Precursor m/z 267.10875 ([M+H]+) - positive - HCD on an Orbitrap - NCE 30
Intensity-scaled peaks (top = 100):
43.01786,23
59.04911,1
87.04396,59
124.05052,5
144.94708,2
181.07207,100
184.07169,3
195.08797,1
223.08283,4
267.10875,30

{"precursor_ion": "C11H15N4O4+", "formula": "C11H14N4O4", "smiles": "Cn1c(=O)c2c(ncn2CC2OCCO2)n(C)c1=O", "name": "Doxofylline"}
